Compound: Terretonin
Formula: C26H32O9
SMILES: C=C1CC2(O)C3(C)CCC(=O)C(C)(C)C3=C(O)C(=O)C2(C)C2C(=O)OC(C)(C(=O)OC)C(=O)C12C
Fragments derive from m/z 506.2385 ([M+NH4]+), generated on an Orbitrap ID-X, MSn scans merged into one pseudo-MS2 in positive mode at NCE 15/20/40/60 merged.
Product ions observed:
| m/z | rel_int | Annotation |
| :-: | :-: | :-: |
| 95.0852 | 7 | C7H11+ |
| 175.0755 | 6 | C11H11O2+ |
| 177.0546 | 8 | C10H9O3+ |
| 237.1275 | 6 | C17H17O+ |
| 253.1589 | 7 | C18H21O+ |
| 341.1751 | 13 | C21H25O4+ |
| 453.1907 | 7 | C26H29O7+ |
| 471.2010 | 21 | C26H31O8+ |
| 489.2120 | 100 | C26H33O9+ |
